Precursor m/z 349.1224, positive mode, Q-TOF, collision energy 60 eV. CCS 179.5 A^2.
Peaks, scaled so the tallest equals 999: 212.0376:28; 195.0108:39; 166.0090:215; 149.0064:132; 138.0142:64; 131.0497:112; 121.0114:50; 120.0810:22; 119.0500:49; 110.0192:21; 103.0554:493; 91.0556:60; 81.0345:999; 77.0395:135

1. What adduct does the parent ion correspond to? [M+H]+
2. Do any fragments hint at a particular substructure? 77.0395 = phenyl
3. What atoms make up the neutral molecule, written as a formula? C17H20N2O4S
4. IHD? 9
5. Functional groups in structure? amide; sulfonamide; benzene ring; furan
6. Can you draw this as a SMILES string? Cc1cc(C)c(S(N)(=O)=O)cc1C(=O)N(Cc1ccco1)C1CC1
